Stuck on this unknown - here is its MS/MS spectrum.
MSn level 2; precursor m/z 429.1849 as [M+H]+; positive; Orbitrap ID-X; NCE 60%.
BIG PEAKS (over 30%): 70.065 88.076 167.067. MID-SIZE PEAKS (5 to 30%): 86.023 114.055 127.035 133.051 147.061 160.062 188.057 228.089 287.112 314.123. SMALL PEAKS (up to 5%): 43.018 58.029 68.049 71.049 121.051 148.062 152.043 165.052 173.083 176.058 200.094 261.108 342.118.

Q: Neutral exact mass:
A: 428.1772
Q: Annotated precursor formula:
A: C21H23F2N6O2+
Q: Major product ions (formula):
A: 188.057 C8H6N5O+, 167.067 C10H9F2+, 127.035 C7H5F2+, 88.076 C4H10NO+, 70.065 C4H8N+
Q: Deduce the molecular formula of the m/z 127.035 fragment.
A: C7H5F2+
Q: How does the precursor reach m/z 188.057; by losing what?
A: C13H17F2NO
Q: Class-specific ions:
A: 70.065 = pyrrolinium (proline/pyrrolidine immonium)
Q: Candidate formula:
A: C21H22F2N6O2
Q: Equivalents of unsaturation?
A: 13
Q: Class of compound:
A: Pyrrolidines / Phenylpyrrolidines
Q: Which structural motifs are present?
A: alcohol; urea; benzene ring; pyrrolidine; pyrazole; pyrimidine; aryl fluoride
Q: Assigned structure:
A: O=C(Nc1cnn2ccc(N3CCCC3c3cc(F)ccc3F)nc12)N1CCC(O)C1
Q: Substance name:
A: Larotrectinib
